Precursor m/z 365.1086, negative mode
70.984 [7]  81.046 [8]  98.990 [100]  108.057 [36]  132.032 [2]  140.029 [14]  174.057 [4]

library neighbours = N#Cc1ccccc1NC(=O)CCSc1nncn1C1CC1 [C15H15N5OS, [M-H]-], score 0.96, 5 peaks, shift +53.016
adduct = [M-H]-
candidate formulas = C15H21ClF2N2O4 (+0.2 ppm), C19H18N4O2S (+2.3 ppm), C14H18F4N4OS (+5.8 ppm); 122 CHNOPSFCl formulas within 10 ppm
formula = C19H18N4O2S
smiles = O=C(CSc1nncn1C1CC1)Nc1ccc(Oc2ccccc2)cc1
name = 2-[(4-cyclopropyl-4H-1,2,4-triazol-3-yl)sulfanyl]-N-(4-phenoxyphenyl)acetamide
instrument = Bruker timsTOF Pro 2
collision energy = 60 eV
ccs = 192.3
